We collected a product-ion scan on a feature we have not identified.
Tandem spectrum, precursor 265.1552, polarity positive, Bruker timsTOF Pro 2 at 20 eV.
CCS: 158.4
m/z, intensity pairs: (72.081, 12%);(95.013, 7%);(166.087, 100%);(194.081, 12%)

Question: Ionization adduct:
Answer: [M+H]+
Question: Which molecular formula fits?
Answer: C14H20N2O3
Question: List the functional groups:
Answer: amide, pyrrolidine, furan
Question: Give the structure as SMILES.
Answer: CC(C)C(NC(=O)c1ccco1)C(=O)N1CCCC1
